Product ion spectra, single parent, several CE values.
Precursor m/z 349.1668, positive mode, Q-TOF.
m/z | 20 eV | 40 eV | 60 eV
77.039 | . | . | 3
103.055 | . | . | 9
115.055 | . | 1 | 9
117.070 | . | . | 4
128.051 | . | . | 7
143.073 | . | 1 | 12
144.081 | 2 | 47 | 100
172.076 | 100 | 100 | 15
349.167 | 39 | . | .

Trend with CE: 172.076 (C11H10NO+) dominant early, 144.081 (C10H10N+) dominant late.
Question: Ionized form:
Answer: [M+H]+
Question: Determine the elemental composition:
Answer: C20H20N4O2
Question: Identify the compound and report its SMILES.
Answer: CCc1nn(Cc2cc3ccccc3n(C)c2=O)c(=O)c(C#N)c1CC
Question: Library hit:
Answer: 5,6-diethyl-2-[(1-methyl-2-oxo-1,2-dihydroquinolin-3-yl)methyl]-3-oxo-2,3-dihydropyridazine-4-carbonitrile
